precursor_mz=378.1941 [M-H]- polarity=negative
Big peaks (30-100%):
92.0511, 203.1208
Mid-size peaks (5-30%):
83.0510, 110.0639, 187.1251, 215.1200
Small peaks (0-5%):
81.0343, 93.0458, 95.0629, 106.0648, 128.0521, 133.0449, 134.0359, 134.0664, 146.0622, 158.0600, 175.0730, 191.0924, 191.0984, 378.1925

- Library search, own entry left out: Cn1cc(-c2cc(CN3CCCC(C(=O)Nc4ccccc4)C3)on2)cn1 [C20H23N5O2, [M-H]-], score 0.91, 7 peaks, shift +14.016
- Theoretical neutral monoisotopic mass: 379.2008
- Assigned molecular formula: C21H25N5O2
- Note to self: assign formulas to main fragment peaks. 203.1208 C12H15N2O-; 110.0639 C6H8NO-; 95.0629 C5H7N2-; 92.0511 C6H6N-; 83.0510 C5H7O-
- Which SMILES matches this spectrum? Cc1c(-c2cc(CN3CCCC(C(=O)Nc4ccccc4)C3)on2)cnn1C
- Instrument: Bruker timsTOF Pro 2
- Which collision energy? 40 eV
- Collision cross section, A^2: 193.6
